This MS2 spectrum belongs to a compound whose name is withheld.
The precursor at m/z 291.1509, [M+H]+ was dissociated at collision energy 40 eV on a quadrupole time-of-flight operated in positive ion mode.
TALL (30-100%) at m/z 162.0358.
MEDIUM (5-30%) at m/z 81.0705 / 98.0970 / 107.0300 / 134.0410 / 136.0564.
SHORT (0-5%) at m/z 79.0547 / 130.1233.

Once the [M+H]+ adduct is accounted for, M = 291.1509 - 1.0073 = 290.1436 Da.
19 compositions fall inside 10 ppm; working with C16H19FN2O2 (+2.0 ppm; RDBE 8).
Observed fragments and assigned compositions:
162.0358 C9H5FNO+, loss of C7H15NO
136.0564 C8H7FN+, loss of C8H13NO2
134.0410 C8H5FN+, loss of C8H15NO2
98.0970 C6H12N+, loss of C10H8FNO2
81.0705 C6H9+, loss of C10H11FN2O2
Structural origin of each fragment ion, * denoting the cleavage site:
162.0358 *C(=O)c1cc2c(F)cccc2[nH]1
136.0564 *c1cc2c(F)cccc2[nH]1
134.0410 *c1cc2c(F)cccc2[nH]1
98.0970 *NC1CCCCC1*
Solution: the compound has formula C16H19FN2O2 and SMILES COC1CCCCC1NC(=O)c1cc2c(F)cccc2[nH]1.
Isomers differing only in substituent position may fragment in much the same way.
